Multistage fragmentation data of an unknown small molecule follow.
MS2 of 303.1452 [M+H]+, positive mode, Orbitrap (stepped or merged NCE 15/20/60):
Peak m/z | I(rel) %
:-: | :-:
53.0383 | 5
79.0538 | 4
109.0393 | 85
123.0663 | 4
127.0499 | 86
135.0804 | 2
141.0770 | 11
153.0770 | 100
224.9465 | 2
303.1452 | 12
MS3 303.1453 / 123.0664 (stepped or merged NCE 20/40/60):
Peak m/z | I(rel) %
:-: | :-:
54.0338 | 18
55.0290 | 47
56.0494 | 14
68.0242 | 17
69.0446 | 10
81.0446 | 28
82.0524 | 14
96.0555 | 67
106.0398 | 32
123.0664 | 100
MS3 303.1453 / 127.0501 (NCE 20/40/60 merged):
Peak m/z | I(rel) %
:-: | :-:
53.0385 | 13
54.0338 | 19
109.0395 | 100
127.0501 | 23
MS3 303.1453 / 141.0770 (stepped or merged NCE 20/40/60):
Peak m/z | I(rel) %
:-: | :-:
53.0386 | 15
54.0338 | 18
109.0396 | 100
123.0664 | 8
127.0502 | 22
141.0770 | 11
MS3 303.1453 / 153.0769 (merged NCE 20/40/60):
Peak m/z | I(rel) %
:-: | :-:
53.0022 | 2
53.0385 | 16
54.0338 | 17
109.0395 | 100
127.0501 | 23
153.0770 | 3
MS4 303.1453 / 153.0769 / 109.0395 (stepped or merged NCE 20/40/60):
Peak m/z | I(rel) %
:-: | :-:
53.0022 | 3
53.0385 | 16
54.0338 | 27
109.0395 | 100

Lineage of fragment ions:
C15H19N4O3+, minus C10H12O3 gives C5H7N4+
C15H19N4O3+, minus C10H10O2 gives C5H9N4O+
C15H19N4O3+, minus C9H10O2 gives C6H9N4O+, minus CH4N2 gives C5H5N2O+
{"formula": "C15H18N4O3", "name": "N'-[(4-ethylphenoxy)acetyl]-3-methyl-1H-pyrazole-5-carbohydrazide", "smiles": "CCc1ccc(OCC(=O)NNC(=O)c2cc(C)[nH]n2)cc1"}
